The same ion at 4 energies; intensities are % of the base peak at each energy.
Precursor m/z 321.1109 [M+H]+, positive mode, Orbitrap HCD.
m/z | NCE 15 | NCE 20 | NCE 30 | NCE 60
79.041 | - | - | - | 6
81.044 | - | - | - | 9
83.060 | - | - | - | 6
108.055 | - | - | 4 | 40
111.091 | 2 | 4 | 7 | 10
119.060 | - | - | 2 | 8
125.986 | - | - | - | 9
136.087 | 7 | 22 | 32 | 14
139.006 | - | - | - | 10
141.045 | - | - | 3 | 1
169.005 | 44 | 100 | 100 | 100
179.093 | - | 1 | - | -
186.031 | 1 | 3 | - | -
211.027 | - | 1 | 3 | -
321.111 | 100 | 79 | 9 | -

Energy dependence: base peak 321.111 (C15H18ClN4O2+) at low CE -> 169.005 (C8H6ClO2+) at high CE.
fragments	169.005 C8H6ClO2+; 136.087 C7H10N3+; 108.055 C5H6N3+
formula	C15H17ClN4O2
smiles	CCn1ncc(C=NNC(=O)c2cc(Cl)ccc2OC)c1C
